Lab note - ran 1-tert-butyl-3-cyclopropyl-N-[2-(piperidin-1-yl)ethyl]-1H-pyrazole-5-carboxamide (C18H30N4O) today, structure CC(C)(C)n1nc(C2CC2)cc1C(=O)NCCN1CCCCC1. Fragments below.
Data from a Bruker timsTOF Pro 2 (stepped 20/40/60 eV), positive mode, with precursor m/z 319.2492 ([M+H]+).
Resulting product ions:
- high [above 30% of base peak]: 319.2502 [C18H31N4O+] / 178.0982 [C9H12N3O+] / 135.0557 [C7H7N2O+] / 134.0718 [C7H8N3+]
- mid [5-30%]: 263.1874 [C14H23N4O+] / 234.1606 [C13H20N3O+] / 112.1125 [C7H14N+] / 106.0403 / 77.0385
CCS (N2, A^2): 188.1
